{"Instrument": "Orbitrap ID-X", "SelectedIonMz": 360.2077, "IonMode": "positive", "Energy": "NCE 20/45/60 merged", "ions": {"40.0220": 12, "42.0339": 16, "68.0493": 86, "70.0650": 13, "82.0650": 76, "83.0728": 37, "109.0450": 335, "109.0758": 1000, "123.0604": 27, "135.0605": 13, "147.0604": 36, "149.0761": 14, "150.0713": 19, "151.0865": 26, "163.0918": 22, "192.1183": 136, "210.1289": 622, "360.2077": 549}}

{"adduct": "[M+H]+", "formula": "C20H26FN3O2", "smiles": "Cc1n[nH]c(C)c1CCC(=O)N1CCC(CO)(Cc2ccc(F)cc2)C1"}
